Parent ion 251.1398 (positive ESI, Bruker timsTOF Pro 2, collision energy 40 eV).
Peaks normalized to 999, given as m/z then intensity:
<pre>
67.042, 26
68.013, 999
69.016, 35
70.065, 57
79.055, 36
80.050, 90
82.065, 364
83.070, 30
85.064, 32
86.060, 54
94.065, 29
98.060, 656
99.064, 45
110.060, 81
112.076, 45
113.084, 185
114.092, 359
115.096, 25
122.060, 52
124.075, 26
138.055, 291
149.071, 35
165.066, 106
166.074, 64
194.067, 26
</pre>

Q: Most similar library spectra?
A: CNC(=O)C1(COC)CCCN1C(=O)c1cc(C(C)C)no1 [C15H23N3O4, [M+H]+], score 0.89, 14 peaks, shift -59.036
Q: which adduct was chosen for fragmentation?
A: [M+H]+
Q: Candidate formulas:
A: C13H18N2O3 (+3.1 ppm), C12H23ClO3 (-4.2 ppm), C8H19ClN6O (+6.5 ppm); 9 CHNOPSFCl formulas within 10 ppm
Q: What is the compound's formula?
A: C13H18N2O3
Q: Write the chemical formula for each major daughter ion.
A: 165.066 C8H9N2O2+; 138.055 C7H8NO2+; 98.060 C5H8NO+; 82.065 C5H8N+; 68.013 C3H2NO+
Q: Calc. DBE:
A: 6
Q: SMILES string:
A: CCN(C)CC(=O)Nc1ccc2c(c1)OCCO2
